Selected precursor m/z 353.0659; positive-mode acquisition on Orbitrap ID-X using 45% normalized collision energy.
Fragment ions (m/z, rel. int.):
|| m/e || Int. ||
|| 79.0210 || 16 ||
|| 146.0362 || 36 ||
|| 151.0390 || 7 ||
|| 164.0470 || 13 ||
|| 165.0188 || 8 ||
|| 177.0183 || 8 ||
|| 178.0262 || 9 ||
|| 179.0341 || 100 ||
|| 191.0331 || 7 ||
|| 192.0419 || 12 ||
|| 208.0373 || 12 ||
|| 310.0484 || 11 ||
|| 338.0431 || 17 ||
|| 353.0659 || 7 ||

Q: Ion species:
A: [M+H]+
Q: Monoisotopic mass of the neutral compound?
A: 352.0583
Q: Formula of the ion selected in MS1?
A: C19H13O7+
Q: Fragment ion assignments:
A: 338.0431 C18H10O7+, 310.0484 C17H10O6+, 208.0373 C10H8O5+, 192.0419 C10H8O4+, 179.0341 C9H7O4+, 178.0262 C9H6O4+, 164.0470 C9H8O3+, 146.0362 C9H6O2+
Q: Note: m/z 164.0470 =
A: C9H8O3+
Q: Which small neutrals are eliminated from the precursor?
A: CH3 (a methyl radical) to 338.0431
Q: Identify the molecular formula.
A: C19H12O7
Q: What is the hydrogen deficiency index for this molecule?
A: 14
Q: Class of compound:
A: Coumarins and derivatives / Hydroxycoumarins
Q: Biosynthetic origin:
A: Shikimates and Phenylpropanoids; Coumarins; Simple coumarins
Q: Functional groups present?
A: phenol, methoxy, benzene ring
Q: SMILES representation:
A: COc1cc2cc(Oc3ccc4ccc(=O)oc4c3)c(=O)oc2cc1O
Q: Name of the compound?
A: Daphnoretin
Q: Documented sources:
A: Wikstroemia indica, Stellera chamaejasme, Securigera varia, Edgeworthia chrysantha and others
